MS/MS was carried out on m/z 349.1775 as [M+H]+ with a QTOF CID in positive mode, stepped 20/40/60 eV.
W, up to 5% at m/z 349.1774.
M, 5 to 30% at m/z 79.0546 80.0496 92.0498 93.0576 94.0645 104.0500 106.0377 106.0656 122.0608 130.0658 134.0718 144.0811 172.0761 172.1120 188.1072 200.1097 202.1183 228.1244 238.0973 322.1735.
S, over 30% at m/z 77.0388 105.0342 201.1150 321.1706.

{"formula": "C19H20N6O", "smiles": "O=C(NC1(c2nnn(Cc3ccncc3)n2)CCCC1)c1ccccc1"}
